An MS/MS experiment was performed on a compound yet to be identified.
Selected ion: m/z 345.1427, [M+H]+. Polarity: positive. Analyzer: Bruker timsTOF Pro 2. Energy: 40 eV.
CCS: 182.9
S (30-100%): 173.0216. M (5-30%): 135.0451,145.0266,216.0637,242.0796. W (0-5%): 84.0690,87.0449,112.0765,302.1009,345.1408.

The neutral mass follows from [M+H]+ as 345.1427 - 1.0073 = 344.1354 Da.
Elemental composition C16H19F3N2O3 (+1.9 ppm, RDBE 7), picked from 71 formulas within 10 ppm.
Main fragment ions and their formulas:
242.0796 C12H11F3NO+, loss of C4H9NO2
216.0637 C10H9F3NO+, loss of C6H11NO2
173.0216 C8H4F3O+, loss of C8H16N2O2
145.0266 C7H4F3+, loss of C9H16N2O3
112.0765 C6H10NO+, loss of C10H10F3NO2
87.0449 C4H7O2+, loss of C12H13F3N2O
Record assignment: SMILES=c1cc(C(=O)N2CCN(CCCC(=O)O)CC2)ccc1C(F)(F)F; formula=C16H19F3N2O3
